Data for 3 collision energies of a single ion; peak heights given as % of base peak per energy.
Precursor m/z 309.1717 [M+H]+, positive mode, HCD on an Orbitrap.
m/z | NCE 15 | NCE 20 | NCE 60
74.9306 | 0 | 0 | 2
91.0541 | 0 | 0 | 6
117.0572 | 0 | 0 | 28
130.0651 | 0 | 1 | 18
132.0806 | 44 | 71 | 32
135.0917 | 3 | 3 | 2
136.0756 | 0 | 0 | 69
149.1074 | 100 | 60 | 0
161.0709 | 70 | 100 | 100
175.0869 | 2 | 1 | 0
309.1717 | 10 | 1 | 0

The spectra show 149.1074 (C9H13N2+) as the strongest signal at low energy, with 161.0709 (C9H9N2O+) taking its place at high energy.
- Suggest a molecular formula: C18H20N4O
- Compound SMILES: C1CC1C(NC(=O)Nc1ccc2c(n1)CCC2)c1ccccn1
